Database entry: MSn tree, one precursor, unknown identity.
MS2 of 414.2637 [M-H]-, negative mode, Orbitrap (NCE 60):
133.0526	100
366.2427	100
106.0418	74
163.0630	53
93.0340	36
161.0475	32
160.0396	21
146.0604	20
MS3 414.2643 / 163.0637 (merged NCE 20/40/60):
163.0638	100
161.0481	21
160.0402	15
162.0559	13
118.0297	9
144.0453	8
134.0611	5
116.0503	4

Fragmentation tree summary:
C25H36NO4-, minus C16H27O2 gives C9H9NO2-
1. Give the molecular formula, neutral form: C25H37NO4
2. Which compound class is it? Benzyl alcohols
3. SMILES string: c1cc(C(O)CNCCCCCCOCCCCc2ccccc2)cc(CO)c1O
4. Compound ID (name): salmeterol
